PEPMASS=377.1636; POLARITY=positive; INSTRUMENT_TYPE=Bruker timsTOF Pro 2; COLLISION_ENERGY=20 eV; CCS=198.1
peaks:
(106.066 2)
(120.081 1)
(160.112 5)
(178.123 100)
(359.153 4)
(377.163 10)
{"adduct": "[M+H]+", "formula": "C20H25ClN2O3", "smiles": "CCC(O)CN(CC(=O)Nc1cc(C)c(Cl)cc1OC)c1ccccc1"}
